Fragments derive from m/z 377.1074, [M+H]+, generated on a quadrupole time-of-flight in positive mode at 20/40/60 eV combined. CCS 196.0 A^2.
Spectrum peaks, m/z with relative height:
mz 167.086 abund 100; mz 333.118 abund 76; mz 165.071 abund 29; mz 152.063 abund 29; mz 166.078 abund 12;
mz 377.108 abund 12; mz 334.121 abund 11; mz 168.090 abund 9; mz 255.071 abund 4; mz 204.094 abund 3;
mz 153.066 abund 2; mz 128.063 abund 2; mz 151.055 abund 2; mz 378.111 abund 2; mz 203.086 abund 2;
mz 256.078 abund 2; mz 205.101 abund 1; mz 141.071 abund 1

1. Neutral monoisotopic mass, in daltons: 376.0994
2. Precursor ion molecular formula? C20H17N4O2S+
3. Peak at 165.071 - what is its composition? C13H9+
4. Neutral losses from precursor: CO2 (carbon dioxide) to 333.118
5. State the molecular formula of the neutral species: C20H16N4O2S
6. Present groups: ester, benzene ring, thiazole
7. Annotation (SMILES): Cc1nc(-c2nnc[nH]2)sc1C(=O)OC(c1ccccc1)c1ccccc1
8. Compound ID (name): diphenylmethyl 4-methyl-2-(4H-1,2,4-triazol-3-yl)-1,3-thiazole-5-carboxylate
